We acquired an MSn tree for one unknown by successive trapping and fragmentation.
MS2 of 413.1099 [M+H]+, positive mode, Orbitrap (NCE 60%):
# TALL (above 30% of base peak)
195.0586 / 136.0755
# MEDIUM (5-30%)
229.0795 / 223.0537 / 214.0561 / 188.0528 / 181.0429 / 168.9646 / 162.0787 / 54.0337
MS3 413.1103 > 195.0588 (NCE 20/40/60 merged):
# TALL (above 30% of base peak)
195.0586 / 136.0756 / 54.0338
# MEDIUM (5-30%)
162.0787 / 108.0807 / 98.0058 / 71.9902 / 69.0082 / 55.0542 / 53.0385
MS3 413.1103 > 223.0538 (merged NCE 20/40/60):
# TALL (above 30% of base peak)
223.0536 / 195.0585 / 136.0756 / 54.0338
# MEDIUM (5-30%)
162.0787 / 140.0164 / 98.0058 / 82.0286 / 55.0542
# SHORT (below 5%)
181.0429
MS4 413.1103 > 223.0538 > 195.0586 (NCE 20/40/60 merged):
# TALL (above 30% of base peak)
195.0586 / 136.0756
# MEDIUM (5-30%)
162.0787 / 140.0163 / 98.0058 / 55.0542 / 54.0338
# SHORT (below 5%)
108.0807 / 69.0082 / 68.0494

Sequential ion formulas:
C20H21N4O2S2+ -(C11H10N2OS)-> C9H11N2OS+
C20H21N4O2S2+ -(C10H10N2S)-> C10H11N2O2S+ -(CO)-> C9H11N2OS+
Best-fit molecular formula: C20H20N4O2S2. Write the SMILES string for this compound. Cc1nc(-c2ccccc2NC(=O)CC2CSc3nc(C)c(C)c(=O)n32)cs1.
